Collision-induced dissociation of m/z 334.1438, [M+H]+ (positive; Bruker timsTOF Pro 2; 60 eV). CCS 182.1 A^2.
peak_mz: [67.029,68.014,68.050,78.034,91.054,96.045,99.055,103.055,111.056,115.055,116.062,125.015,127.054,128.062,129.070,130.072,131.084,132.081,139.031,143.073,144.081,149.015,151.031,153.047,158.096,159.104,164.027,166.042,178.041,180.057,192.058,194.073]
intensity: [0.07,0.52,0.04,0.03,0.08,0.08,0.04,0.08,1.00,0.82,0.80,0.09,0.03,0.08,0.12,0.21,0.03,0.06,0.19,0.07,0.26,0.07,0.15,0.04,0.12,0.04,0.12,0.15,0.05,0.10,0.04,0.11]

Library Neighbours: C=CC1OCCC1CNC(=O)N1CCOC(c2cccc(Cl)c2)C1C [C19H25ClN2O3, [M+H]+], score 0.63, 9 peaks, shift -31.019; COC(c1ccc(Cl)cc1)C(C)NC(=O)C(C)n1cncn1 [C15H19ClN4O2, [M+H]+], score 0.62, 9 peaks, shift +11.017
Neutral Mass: 333.1356
Formula: C16H20ClN5O
Rdbe: 9
Smiles: CCn1cc(C(=O)NCCN2CCc3c(Cl)cccc3C2)nn1
